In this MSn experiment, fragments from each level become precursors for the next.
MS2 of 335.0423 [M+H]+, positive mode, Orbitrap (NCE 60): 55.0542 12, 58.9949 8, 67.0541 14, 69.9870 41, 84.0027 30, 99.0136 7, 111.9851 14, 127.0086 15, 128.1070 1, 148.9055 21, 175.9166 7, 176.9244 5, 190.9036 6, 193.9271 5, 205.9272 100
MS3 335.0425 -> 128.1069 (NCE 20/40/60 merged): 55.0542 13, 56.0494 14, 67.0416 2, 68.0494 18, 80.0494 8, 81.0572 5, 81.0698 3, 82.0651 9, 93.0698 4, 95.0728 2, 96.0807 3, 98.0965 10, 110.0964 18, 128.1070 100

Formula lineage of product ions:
C12H20BrN2O2S+ -(C5H6BrNOS)-> C7H14NO+
1. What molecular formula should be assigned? C12H19BrN2O2S
2. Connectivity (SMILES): COc1nsc(CNCC(CO)CC2CC2)c1Br
